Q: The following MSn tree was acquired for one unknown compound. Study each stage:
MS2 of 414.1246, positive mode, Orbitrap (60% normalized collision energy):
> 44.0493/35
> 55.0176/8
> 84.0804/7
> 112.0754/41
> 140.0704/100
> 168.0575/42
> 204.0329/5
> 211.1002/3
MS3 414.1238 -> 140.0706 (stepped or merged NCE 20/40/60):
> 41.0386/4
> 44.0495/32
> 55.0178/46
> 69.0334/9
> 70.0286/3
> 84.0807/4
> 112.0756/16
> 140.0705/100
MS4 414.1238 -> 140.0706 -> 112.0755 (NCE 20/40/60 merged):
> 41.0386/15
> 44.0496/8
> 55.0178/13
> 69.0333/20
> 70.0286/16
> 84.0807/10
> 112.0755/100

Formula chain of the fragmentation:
C18H25ClN3O4S+ -(C11H15ClN2O2S)-> C7H10NO2+ -(CO)-> C6H10NO+
1. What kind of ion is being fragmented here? [M+H]+
2. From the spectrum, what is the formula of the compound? C18H24ClN3O4S
3. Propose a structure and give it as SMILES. c1(Cl)ccc(C)c(N2CCN(S(=O)(=O)CCN3C(=O)CCCC3=O)CC2)c1
